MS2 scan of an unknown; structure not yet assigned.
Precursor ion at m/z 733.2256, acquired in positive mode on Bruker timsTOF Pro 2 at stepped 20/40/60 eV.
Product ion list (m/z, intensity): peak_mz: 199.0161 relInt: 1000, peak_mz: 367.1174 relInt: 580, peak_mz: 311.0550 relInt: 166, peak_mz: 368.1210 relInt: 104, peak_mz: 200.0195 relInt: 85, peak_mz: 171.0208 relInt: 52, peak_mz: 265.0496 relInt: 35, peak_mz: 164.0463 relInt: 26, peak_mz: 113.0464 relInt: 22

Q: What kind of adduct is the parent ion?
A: [2M+H]+
Q: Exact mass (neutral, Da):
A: 366.1095
Q: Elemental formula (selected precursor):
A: C32H39Cl2N8O8+
Q: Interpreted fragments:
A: 199.0161 C9H8ClO3+, 171.0208 C8H8ClO2+
Q: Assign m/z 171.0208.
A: C8H8ClO2+
Q: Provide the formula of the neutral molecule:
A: C16H19ClN4O4
Q: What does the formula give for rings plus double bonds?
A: 9
Q: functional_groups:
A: carboxylic acid, amide, methoxy, benzene ring, aryl chloride
Q: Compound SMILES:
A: C(=O)(NC(C(=O)O)c1ccc(OC)c(Cl)c1)c1ncn(C(C)(C)C)n1
